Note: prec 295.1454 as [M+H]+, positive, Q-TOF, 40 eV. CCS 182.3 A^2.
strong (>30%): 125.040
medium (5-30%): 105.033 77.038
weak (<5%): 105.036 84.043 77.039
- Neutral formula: C15H19FN2O3
- Enter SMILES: CC(C)Oc1ccc(CNC(=O)C2CCC(=O)N2)cc1F
